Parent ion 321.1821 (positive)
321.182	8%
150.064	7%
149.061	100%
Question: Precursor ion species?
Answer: [M+H]+
Question: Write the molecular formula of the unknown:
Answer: C17H24N2O4
Question: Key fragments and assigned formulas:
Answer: 149.061 C9H9O2+
Question: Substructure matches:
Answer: amide; methoxy; tertiary amine; benzene ring; pyrrolidine
Question: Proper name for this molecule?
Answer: 1-[(2,3-dihydro-1,4-benzodioxin-6-yl)methyl]-2-(methoxymethyl)-N-methylpyrrolidine-2-carboxamide
Question: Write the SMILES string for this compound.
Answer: C1CN(Cc2ccc3c(c2)OCCO3)C(COC)(C(=O)NC)C1
Question: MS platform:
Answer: Bruker timsTOF Pro 2
Question: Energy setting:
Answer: 20 eV
